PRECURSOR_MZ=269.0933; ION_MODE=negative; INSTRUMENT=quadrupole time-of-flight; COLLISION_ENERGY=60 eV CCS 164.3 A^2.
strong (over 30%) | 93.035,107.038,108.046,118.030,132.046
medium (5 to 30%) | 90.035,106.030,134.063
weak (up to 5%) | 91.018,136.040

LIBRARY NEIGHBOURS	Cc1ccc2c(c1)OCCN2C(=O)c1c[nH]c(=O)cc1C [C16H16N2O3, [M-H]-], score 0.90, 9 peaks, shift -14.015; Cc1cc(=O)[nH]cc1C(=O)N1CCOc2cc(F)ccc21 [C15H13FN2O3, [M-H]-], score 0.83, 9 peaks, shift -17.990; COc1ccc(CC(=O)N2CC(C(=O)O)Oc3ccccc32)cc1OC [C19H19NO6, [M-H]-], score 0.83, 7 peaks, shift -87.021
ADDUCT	[M-H]-
FORMULA	C15H14N2O3
SMILES	Cc1cc(=O)[nH]cc1C(=O)N1CCOc2ccccc21
